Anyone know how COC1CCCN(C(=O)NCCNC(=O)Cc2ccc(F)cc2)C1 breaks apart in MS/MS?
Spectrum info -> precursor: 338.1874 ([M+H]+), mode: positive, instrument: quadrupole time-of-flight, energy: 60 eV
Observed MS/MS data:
67.055 0.04
68.050 0.02
70.066 0.13
82.065 0.11
83.030 0.06
84.081 0.70
87.056 0.52
97.065 0.03
109.045 1.00
110.060 0.05
116.108 0.04
125.072 0.02
142.087 0.04
179.097 0.04
